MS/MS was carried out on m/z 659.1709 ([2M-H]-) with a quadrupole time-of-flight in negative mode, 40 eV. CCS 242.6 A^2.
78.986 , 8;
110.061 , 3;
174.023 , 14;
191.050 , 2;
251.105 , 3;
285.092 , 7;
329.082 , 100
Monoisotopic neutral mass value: 330.0886
Give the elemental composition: C13H18N2O6S
Identify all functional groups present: carboxylic acid; amide; sulfonamide; pyrrolidine; furan
Suggested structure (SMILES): Cc1oc(CNC(=O)C2CCCN2S(C)(=O)=O)cc1C(=O)O
